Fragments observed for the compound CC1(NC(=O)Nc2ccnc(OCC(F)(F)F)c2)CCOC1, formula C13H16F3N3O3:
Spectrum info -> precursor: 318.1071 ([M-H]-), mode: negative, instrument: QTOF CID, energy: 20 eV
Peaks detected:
Intense [> 30 %]: 191.045 [C7H6F3N2O-] | Moderate [5–30 %]: 151.031 [C7H4FN2O-] 171.038 [C7H5F2N2O-] 318.107 [C13H15F3N3O3-]
Ion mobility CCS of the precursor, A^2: 175.0
